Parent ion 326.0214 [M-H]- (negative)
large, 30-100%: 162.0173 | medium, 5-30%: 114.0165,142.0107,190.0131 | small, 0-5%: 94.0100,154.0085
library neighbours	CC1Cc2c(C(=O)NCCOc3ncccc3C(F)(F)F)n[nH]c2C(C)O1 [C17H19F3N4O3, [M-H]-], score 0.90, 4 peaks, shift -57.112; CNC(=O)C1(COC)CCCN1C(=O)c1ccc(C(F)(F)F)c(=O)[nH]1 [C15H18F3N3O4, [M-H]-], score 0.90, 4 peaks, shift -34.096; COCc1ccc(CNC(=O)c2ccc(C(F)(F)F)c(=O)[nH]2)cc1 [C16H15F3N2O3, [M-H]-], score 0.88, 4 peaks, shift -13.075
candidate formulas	C13H8F3N3O2S (-0.8 ppm), C10H9N5O6S (+4.0 ppm), C9H12Cl2FN5O3 (-4.4 ppm), C7H15F2NO7S2 (+8.8 ppm); 91 CHNOPSFCl formulas within 10 ppm
formula	C13H8F3N3O2S
precursor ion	C13H7F3N3O2S-
fragments	162.0173 C6H3F3NO-, 142.0107 C6H2F2NO-, 114.0165 C5H2F2N-
rdbe	10
name	1-{[3-(thiophen-3-yl)-1,2,4-oxadiazol-5-yl]methyl}-3-(trifluoromethyl)-1,2-dihydropyridin-2-one
smiles	O=c1c(C(F)(F)F)cccn1Cc1nc(-c2ccsc2)no1
instrument	Bruker timsTOF Pro 2
collision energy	40 eV
ccs	166.6
